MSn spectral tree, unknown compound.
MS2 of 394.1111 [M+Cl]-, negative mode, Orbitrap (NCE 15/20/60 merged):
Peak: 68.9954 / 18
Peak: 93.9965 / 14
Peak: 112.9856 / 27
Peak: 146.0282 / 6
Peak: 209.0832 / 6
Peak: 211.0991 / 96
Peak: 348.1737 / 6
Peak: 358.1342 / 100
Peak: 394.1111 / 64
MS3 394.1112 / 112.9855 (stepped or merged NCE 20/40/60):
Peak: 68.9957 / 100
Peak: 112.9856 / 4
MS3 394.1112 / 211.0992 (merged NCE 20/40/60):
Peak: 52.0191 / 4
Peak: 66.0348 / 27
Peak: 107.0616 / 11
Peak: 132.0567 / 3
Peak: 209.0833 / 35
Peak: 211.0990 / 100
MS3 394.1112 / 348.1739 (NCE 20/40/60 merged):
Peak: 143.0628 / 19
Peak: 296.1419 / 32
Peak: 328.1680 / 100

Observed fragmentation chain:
C17H21ClN5O2S-, minus C5H10ClNO2S gives C12H11N4-
1. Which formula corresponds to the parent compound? C17H21N5O2S
2. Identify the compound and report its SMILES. CS(=O)(=O)NC1CC(Nc2nc(-c3cccnc3)nc3c2CCC3)C1
